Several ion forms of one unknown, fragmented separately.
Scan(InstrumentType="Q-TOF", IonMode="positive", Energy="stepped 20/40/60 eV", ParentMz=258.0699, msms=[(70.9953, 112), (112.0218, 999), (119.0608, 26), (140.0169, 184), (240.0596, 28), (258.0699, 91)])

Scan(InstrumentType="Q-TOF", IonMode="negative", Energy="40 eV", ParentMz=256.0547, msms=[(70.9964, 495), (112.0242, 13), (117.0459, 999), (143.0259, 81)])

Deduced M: 257.0626 from 258.0699 as [M+H]+, 257.0620 from 256.0547 as [M-H]-.
Empirical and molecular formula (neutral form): C13H11N3OS. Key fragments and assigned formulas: from the [M-H]- precursor, 143.0259 C8H3N2O-, 117.0459 C7H5N2-. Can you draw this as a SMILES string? Cc1nc(CC(=O)Nc2ccc(C#N)cc2)cs1.
